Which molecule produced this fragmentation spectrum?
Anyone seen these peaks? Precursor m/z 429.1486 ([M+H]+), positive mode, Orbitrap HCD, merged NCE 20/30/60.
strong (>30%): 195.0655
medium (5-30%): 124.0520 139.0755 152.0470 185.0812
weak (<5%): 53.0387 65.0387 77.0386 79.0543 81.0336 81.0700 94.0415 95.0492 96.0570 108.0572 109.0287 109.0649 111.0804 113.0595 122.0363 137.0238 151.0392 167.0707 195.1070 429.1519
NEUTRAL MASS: 428.1406
FORMULA: C22H24N2O5S
GROUPS: amide, methoxy, benzene ring, thiazole
SMILES: COCCN(C(=O)c1cc(OC)c(OC)c(OC)c1)c1nc(-c2ccccc2)cs1
NAME: Eact
